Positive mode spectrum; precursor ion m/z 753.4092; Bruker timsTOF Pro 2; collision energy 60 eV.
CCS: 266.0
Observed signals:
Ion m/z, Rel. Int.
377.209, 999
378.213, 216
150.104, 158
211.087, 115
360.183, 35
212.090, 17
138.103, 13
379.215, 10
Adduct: [2M+H]+
Give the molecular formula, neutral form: C21H24N6O
Common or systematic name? 3-cyclopropyl-1-phenyl-N-({5H,6H,7H,8H,9H-[1,2,4]triazolo[4,3-a]azepin-3-yl}methyl)-1H-pyrazole-5-carboxamide
Propose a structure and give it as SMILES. O=C(NCc1nnc2n1CCCCC2)c1cc(C2CC2)nn1-c1ccccc1
